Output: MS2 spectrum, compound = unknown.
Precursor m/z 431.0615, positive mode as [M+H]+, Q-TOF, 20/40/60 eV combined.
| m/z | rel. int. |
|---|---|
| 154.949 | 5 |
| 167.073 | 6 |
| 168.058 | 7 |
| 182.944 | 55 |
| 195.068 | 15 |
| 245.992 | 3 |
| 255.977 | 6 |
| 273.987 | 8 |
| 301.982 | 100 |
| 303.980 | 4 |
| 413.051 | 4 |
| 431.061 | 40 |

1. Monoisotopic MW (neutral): 430.0528
2. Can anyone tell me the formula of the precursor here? C20H20BrN2O4+
3. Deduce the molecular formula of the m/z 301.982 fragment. C14H9BrNO2+
4. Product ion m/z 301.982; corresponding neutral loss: C6H11NO2
5. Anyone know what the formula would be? C20H19BrN2O4
6. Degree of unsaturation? 12
7. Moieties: carboxylic acid, amide, benzene ring, piperidine, aryl bromide
8. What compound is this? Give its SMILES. c1(NC(=O)c2cccc(Br)c2)cccc(C(=O)N2CCC(C(=O)O)CC2)c1
